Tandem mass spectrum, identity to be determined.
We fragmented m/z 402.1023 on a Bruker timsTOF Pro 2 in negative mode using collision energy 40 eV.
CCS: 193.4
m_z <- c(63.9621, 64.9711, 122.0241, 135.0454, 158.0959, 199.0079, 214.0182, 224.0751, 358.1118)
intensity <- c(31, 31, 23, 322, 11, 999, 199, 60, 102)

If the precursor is [M-H]-, then M = 402.1023 + 1.0073 = 403.1096 Da.
Formula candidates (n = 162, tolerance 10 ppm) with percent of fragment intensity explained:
C13H21N7O4S2 -0.2 ppm, 100%
C20H21NO6S +1.5 ppm, 100%
C21H17N5O2S -1.8 ppm, 100%
In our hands C20H21NO6S and C13H21N7O4S2 covered the product ions equally; we went with C20H21NO6S (+1.5 ppm, RDBE 11).
Product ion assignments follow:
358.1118 C19H20NO4S-, loss of carbon dioxide (CO2)
224.0751 C11H14NO2S-, loss of C9H6O4
214.0182 C8H8NO4S-, loss of C12H12O2
199.0079 C8H7O4S-, loss of C12H13NO2
135.0454 C8H7O2-, loss of C12H13NO4S
Pretty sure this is c1cccc(C2(C(=O)O)CCN(S(=O)(=O)c3ccc4c(c3)OCCO4)CC2)c1 - formula checks out as C20H21NO6S.
